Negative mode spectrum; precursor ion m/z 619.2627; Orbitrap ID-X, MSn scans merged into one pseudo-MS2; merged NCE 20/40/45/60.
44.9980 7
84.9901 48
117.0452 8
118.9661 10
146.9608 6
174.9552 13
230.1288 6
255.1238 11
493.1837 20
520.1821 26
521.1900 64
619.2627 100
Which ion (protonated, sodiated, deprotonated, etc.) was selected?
[M-H]-
State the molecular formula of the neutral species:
C33H35F3N6O3
Interpreted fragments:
230.1288 C13H16N3O-; 117.0452 C7H5N2-; 84.9901 CF3O-
Equivalents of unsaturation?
18
Which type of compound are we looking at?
Benzimidazoles
Putative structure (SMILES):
CC(C)CCNC(=O)c1ccc2c(c1)nc(Nc1n[nH]c3ccc(-c4ccccc4OC(F)(F)F)cc13)n2C1CCC(O)CC1
Exam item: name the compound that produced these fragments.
IRAK inhibitor 4
